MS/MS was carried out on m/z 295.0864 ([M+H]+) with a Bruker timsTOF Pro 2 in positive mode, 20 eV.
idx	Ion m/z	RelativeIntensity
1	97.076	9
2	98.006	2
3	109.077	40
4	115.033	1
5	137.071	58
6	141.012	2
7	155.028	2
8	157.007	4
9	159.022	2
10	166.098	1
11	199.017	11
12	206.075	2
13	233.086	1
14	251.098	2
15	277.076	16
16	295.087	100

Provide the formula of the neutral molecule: C12H14N4O3S
Annotated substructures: carboxylic acid; amide; pyrazole; thiazole
Annotated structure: Cc1cc(C)n(CC(=O)NCc2nc(C(=O)O)cs2)n1
